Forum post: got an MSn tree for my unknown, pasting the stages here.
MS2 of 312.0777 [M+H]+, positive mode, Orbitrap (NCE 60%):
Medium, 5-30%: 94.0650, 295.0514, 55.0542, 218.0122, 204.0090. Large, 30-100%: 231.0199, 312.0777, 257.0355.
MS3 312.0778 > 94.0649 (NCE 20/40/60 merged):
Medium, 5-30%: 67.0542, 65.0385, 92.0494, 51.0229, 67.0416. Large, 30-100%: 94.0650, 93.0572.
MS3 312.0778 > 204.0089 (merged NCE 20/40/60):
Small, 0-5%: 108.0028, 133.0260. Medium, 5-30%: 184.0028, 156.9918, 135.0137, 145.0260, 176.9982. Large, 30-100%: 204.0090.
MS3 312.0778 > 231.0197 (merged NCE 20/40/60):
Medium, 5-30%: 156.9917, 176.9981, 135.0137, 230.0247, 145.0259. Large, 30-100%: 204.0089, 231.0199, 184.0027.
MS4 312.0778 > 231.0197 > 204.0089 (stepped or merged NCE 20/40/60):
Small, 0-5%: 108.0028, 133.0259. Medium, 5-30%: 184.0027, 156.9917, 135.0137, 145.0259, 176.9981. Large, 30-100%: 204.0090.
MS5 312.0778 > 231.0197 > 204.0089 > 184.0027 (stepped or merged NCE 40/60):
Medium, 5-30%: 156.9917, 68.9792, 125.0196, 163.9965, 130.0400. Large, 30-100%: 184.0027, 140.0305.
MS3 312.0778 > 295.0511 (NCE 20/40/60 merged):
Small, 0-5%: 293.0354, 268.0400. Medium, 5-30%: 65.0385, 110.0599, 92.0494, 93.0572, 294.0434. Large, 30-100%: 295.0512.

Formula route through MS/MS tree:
C14H13F3N3S+ -(C8H5F3N2S)-> C6H8N+
C14H13F3N3S+ -(C6H8N2)-> C8H5F3NS+
C14H13F3N3S+ -(C5H7N)-> C9H6F3N2S+ -(CHN)-> C8H5F3NS+ -(FH)-> C8H4F2NS+
C14H13F3N3S+ -(H3N)-> C14H10F3N2S+
formula: C14H12F3N3S
smiles: C1CC(C#N)CCN1c1nc2ccc(C(F)(F)F)cc2s1
